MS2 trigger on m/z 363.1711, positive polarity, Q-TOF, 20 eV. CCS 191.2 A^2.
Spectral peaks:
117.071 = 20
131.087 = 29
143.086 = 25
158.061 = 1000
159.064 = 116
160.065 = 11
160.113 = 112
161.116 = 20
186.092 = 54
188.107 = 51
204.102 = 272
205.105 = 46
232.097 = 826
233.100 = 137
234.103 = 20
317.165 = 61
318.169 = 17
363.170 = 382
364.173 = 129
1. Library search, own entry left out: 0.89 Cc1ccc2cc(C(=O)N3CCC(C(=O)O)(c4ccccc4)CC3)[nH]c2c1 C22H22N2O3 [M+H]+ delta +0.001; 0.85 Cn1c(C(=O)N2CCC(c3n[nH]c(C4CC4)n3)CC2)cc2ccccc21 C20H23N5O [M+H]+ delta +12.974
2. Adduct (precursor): [M+H]+
3. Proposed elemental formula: C22H22N2O3
4. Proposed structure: Cn1c(C(=O)N2CCC(C(=O)O)(c3ccccc3)CC2)cc2ccccc21
5. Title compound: 1-(1-methyl-1H-indole-2-carbonyl)-4-phenylpiperidine-4-carboxylic acid
